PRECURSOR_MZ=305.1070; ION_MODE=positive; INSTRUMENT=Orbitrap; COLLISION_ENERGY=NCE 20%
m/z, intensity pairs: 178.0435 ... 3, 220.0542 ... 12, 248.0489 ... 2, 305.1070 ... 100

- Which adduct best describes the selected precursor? [M+H]+
- Molecular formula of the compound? C14H16N4O2S
- Formula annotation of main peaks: 220.0542 C10H10N3OS+; 178.0435 C8H8N3S+
- Notes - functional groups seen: amide; morpholine; thiophene; pyrimidine
- What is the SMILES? O=C(NC1CC1)C1CN(c2ncnc3sccc23)CCO1
